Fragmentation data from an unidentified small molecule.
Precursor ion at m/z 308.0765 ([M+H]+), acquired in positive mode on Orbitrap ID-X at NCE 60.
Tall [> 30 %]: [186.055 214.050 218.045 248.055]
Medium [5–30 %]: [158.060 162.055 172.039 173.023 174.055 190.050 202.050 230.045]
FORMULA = C14H13NO7
CLASS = Benzoquinolines
GROUPS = lactam; phenol; alcohol; benzene ring
NAME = Narciclasine
SMILES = O=C1NC2C(=CC(O)C(O)C2O)c2cc3c(c(O)c21)OCO3
